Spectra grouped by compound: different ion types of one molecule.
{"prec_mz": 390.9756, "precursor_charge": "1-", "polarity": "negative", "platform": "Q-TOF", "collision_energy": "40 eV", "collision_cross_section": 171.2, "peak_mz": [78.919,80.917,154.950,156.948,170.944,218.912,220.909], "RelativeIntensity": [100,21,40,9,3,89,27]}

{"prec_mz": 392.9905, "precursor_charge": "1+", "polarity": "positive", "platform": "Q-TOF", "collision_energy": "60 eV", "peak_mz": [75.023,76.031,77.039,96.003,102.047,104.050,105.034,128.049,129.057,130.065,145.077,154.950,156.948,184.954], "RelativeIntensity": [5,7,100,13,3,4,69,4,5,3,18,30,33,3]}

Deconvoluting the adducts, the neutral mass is 391.9829 from 390.9756 as [M-H]-; 391.9832 from 392.9905 as [M+H]+.
{"formula": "C16H13BrN2O3S", "fragments": "from the [M+H]+ precursor, 154.950 C6H4Br+, 145.077 C9H9N2+, 96.003 C5H4S+, 77.039 C6H5+, 76.031 C6H4+", "smiles": "Cc1noc(-c2ccccc2)c1NS(=O)(=O)c1cccc(Br)c1"}
